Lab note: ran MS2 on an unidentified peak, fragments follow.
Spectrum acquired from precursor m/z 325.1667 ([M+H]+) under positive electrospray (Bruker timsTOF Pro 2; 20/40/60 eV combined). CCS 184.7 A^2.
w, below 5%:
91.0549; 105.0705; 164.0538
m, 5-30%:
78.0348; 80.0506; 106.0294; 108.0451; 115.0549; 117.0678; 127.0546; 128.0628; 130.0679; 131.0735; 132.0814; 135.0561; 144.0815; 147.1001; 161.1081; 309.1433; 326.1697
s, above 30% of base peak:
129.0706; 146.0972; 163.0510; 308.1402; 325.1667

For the [M+H]+ case the neutral comes to 325.1667 - 1.0073 = 324.1594 Da.
Formula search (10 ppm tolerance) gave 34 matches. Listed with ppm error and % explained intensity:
C18H20N4O2 +2.5 ppm, 80%
C16H25N2O3P -2.6 ppm, 72%
C13H21ClN8 +5.1 ppm, 69%
C15H24N4O2S -7.9 ppm, 70%
Formula C18H20N4O2 matches the most product ion signal (+2.5 ppm, 11 rings plus double bonds).
Assign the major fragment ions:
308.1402 C18H18N3O2+, loss of ammonia (H3N)
163.0510 C8H7N2O2+, loss of C10H14N2
146.0972 C10H12N+, loss of C8H9N3O2
132.0814 C9H10N+, loss of C9H11N3O2
129.0706 C10H9+, loss of C8H12N4O2
Fragments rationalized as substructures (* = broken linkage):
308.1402 *CCc1ccccc1C(*)CNC(=O)c1ccc(C(=O)NC)nc1
163.0510 *C(=O)c1ccc(C(=O)NC)nc1
146.0972 *CC1NCCc2ccccc21
132.0814 *C1NCCc2ccccc21
Candidate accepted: CNC(=O)c1ccc(C(=O)NCC2NCCc3ccccc32)cn1, C18H20N4O2.
